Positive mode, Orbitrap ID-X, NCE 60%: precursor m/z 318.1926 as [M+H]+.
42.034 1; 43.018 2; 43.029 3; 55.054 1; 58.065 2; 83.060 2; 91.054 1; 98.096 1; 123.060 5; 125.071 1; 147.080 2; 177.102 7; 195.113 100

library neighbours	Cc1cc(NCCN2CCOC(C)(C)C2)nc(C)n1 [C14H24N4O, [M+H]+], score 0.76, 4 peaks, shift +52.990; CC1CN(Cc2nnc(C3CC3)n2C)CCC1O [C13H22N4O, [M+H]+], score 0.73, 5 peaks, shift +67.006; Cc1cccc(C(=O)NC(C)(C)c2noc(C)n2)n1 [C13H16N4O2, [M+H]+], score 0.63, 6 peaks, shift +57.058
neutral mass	317.1852
candidate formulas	C16H23N5O2 (+0.5 ppm), C13H27ClF3N3 (+2.4 ppm), C11H24ClN9 (+3.2 ppm), C14H28N3O3P (-4.7 ppm); 10 CHNOPSFCl formulas within 5 ppm
formula	C16H23N5O2
precursor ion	C16H24N5O2+
